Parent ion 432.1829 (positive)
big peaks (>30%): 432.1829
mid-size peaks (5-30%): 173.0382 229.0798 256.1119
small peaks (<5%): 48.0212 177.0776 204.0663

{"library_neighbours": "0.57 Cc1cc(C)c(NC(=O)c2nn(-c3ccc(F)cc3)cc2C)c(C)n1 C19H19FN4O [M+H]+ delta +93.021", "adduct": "[M+H]+", "candidate_formulas": "C18H29F4NO4S (+0.7 ppm), C19H23ClFN9 (+1.7 ppm), C23H29NO5S (-2.4 ppm), C14H28F6N3O3P (-3.8 ppm), C19H25N7O3S (+3.9 ppm); 70 CHNOPSFCl formulas within 5 ppm", "formula": "C19H25N7O3S", "fragments": "177.0776 C8H9N4O+; 173.0382 C6H9N2O2S+", "rdbe": "11", "groups": "sulfonamide, pyrrolidine, pyrazole", "smiles": "Cc1nn(C)c(C)c1S(=O)(=O)N1CCC(COc2ccc3nnc(C4CC4)n3n2)C1", "instrument": "Orbitrap ID-X", "collision_energy": "NCE 20%"}
